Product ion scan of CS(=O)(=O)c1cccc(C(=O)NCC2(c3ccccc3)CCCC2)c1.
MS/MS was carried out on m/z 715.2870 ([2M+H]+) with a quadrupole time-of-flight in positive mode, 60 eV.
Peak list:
strong (>30%): 200.037 91.054 159.117
medium (5-30%): 183.011 358.146 81.070 117.070
